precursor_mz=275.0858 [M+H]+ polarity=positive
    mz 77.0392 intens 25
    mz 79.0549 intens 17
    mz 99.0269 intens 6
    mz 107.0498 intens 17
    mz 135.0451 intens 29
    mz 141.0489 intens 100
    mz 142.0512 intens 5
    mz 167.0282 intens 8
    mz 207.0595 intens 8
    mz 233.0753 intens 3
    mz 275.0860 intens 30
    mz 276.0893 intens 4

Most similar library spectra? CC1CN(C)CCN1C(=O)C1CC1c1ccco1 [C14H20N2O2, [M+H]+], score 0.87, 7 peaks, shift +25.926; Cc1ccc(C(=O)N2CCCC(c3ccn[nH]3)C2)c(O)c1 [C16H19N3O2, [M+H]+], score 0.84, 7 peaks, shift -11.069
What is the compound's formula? C14H14N2O2S
Main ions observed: 141.0489 C6H9N2S+; 135.0451 C8H7O2+; 107.0498 C7H7O+; 79.0549 C6H7+; 77.0392 C6H5+
Name: N-{4H,5H,6H-cyclopenta[d][1,3]thiazol-2-yl}-2-(furan-2-yl)cyclopropane-1-carboxamide
Identify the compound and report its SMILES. O=C(Nc1nc2c(s1)CCC2)C1CC1c1ccco1
Instrument: Bruker timsTOF Pro 2
CE: 20/40/60 eV combined
CCS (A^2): 167.6
